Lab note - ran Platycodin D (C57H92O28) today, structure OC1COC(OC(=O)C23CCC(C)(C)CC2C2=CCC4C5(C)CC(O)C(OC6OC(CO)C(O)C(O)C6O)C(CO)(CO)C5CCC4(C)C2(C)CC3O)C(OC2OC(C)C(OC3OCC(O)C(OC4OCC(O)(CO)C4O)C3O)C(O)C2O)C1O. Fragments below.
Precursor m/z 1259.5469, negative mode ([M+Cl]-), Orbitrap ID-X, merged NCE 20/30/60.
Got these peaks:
**DOMINANT** 469.155 [C18H29O14-],131.035 [C5H7O4-]
**INTERMEDIATE** 541.177 [C21H33O16-],681.381
